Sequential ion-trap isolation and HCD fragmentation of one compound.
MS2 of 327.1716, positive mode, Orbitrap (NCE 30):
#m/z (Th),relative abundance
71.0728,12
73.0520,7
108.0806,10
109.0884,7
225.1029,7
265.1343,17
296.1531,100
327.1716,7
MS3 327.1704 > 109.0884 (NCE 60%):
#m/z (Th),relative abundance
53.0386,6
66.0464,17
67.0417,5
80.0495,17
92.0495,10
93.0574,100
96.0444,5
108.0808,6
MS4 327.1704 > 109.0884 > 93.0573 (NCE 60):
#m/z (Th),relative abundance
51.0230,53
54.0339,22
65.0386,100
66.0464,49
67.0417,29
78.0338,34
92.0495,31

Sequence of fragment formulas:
C19H23N2O3+ -(C12H12NO3)-> C7H11N+ -(CH4)-> C6H7N+
Adduct	[M+H]+
Formula	C19H22N2O3
Class	Organoheterocyclic compounds / Indoles and derivatives
Smiles	CCC1=NC2CC3(C(=O)N(OC)c4ccccc43)C3CC1C2CO3
Name	Humantenmine
